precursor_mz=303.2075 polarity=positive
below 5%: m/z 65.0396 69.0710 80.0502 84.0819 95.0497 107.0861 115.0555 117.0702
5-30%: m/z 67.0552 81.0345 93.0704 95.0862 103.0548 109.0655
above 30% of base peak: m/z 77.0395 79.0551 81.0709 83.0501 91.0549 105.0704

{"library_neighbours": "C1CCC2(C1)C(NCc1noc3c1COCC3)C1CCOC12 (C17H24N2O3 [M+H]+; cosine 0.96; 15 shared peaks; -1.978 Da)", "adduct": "[M+H]+", "formula": "C18H26N2O2", "precursor_ion": "C18H27N2O2+", "fragments": "91.0549 C7H7+; 83.0501 C5H7O+; 81.0709 C6H9+; 79.0551 C6H7+; 77.0395 C6H5+", "smiles": "C1CCc2c(CNC3C4CCOC4C34CCCC4)noc2C1", "instrument": "Bruker timsTOF Pro 2", "collision_energy": "60 eV", "ccs": "176.8"}
